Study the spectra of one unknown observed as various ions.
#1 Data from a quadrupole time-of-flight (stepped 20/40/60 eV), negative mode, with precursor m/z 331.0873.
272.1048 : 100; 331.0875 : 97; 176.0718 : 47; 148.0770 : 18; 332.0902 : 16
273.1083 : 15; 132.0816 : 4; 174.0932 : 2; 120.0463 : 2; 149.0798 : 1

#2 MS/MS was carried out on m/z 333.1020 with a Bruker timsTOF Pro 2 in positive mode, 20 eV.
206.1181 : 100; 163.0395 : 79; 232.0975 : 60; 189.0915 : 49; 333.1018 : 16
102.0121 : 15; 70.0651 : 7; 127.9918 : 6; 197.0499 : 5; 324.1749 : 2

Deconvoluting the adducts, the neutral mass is 332.0946 from 331.0873 as [M-H]-, 332.0947 from 333.1020 as [M+H]+.
1. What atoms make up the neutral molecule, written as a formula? C15H16N4O3S
2. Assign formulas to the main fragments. from the [M-H]- precursor, 176.0718 C10H10NO2-, 148.0770 C9H10NO-, 132.0816 C9H10N-
3. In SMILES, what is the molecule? O=C(Nc1nncs1)N1CCCC1c1ccc2c(c1)OCCO2
4. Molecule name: 2-(2,3-dihydro-1,4-benzodioxin-6-yl)-N-(1,3,4-thiadiazol-2-yl)pyrrolidine-1-carboxamide
